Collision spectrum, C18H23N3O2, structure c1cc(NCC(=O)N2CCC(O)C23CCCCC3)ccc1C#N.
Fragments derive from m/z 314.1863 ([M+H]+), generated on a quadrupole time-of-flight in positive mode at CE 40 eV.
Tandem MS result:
mz <- c(176.0834, 139.1122, 138.1282, 131.0610, 127.1123, 121.1017, 109.1017, 104.0500, 93.0704, 91.0548, 81.0705, 79.0546, 77.0393)
I <- c(5, 3, 6, 100, 4, 24, 3, 4, 28, 4, 2, 20, 9)
